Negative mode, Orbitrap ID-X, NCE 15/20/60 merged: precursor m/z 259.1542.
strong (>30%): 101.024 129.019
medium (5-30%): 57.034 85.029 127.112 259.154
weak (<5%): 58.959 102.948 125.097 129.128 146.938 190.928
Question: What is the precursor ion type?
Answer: [M-H]-
Question: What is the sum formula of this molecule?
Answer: C13H24O5
Question: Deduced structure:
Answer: CCCCCCCCOC(=O)C(O)CCC(=O)O
